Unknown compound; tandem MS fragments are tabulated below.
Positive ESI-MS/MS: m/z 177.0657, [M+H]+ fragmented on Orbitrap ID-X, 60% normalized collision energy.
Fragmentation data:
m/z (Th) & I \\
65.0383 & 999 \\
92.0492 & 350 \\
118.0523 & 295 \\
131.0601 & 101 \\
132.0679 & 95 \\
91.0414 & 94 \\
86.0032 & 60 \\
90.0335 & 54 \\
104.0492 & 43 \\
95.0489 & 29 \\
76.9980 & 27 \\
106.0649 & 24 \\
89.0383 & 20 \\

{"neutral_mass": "176.0586", "precursor_ion": "C9H9N2O2+", "fragments": "132.0679 C8H8N2+; 131.0601 C8H7N2+; 118.0523 C7H6N2+", "neutral_losses": "CH2O2 (formic acid (or H2O + CO)) to 131.0601", "formula": "C9H8N2O2", "rdbe": "7", "groups": "carboxylic acid; benzene ring; pyrazole", "smiles": "Cn1nc2ccccc2c1C(=O)O", "name": "2-Methyl-2H-indazole-3-carboxylic acid"}
